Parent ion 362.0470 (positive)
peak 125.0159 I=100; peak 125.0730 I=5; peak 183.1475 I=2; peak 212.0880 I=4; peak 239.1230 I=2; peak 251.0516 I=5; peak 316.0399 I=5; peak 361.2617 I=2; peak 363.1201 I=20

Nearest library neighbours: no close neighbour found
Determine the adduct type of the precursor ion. [M+H]+
What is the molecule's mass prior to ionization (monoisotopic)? 361.0387
Formulas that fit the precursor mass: C14H16ClNO6S (+2.9 ppm), C9H12F4N5O2PS (+3.3 ppm), C8H8F5N7O2S (+4.7 ppm), C11H18Cl2FN3O3S (-9.1 ppm); 138 CHNOPSFCl formulas within 10 ppm
Anyone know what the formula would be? C14H16ClNO6S
Assign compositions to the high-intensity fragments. 316.0399 C13H15ClNO4S+; 125.0159 C7H6Cl+
List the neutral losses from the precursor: CH2O2 (formic acid (or H2O + CO)) to 316.0399
Structurally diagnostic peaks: 125.0159 = chlorobenzyl
Predicted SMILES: COC(=O)c1ccc(S(=O)(=O)N2CCCC2(C)C(=O)O)cc1Cl
Instrument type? Bruker timsTOF Pro 2
CE: 20 eV
Collision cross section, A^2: 189.0
